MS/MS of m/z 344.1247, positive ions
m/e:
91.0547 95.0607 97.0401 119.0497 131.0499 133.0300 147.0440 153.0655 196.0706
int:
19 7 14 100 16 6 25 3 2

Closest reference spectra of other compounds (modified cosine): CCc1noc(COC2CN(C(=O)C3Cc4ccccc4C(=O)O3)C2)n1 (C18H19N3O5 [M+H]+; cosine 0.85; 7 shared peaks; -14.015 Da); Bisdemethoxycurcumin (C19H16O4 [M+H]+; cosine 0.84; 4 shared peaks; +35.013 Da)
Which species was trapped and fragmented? [M+H]+
State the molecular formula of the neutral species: C17H17N3O5
Determine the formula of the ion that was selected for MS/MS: C17H18N3O5+
Signature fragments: 91.0547 = benzyl/tropylium
What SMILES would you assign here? N1(C(=O)C2Cc3ccccc3C(=O)O2)CC(OCc2nc(C)no2)C1
Which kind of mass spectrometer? Bruker timsTOF Pro 2
CE: 40 eV
CCS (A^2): 172.4
